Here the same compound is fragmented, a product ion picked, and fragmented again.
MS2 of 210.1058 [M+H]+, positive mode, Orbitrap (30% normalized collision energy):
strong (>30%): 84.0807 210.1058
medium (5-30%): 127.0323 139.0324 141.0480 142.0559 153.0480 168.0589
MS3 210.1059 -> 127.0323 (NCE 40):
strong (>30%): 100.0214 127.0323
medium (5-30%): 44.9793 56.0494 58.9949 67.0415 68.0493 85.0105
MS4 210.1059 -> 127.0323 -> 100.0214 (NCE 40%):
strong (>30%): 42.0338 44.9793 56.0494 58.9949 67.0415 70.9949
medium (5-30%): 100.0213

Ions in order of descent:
C10H16N3S+ -(C5H9N)-> C5H7N2S+ -(CHN)-> C4H6NS+
{"formula": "C10H15N3S", "class": "Organoheterocyclic compounds > Azepines", "smiles": "C=CCN1CCc2nc(N)sc2CC1", "name": "Talipexole"}
